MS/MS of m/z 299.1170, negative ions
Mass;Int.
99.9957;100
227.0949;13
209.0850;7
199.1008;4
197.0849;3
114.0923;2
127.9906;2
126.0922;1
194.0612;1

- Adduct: [M-H]-
- Formula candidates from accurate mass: C14H21ClN2O3 (+0.7 ppm), C9H18F2N4O5 (-0.8 ppm), C12H17FN4O4 (+3.0 ppm), C9H22Cl2N6O (+3.5 ppm), C12H26ClO4P (-4.8 ppm); 36 CHNOPSFCl formulas within 10 ppm
- Best-fit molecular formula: C14H21ClN2O3
- Formula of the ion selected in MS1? C14H20ClN2O3-
- Loss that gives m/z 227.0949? C3H4O2
- Substructure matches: carboxylic acid; amide; aryl chloride
- Can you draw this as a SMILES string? CCn1cc(Cl)cc1C(=O)N(CC(=O)O)CC(C)(C)C
- Instrument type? Bruker timsTOF Pro 2
- Collision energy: 40 eV
- Collision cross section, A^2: 173.3
